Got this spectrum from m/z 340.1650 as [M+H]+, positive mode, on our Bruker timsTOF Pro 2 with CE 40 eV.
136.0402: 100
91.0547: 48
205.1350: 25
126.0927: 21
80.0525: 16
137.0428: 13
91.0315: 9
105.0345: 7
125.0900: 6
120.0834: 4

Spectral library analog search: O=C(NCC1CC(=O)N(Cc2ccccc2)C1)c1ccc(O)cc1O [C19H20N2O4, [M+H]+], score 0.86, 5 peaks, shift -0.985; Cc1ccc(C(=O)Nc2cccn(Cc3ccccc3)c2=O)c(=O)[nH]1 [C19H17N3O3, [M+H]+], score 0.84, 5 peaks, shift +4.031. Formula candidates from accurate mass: C16H25ClF3NO (+0.1 ppm), C19H21N3O3 (-1.7 ppm), C17H20F3N3O (+5.5 ppm); 45 CHNOPSFCl formulas within 10 ppm. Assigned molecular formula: C19H21N3O3. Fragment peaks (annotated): 205.1350 C12H17N2O+, 136.0402 C7H6NO2+, 105.0345 C7H5O+, 91.0547 C7H7+, 91.0315 C5H3N2+. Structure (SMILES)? Cc1ccnc(O)c1C(=O)NC1CCCN(Cc2ccccc2)C1=O.
